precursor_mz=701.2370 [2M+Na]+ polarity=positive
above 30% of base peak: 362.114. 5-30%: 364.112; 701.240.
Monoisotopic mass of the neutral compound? 339.1237
Deduce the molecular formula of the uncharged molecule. C17H22ClNO4
MS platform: Bruker timsTOF Pro 2
Collision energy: 20 eV
CCS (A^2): 241.2
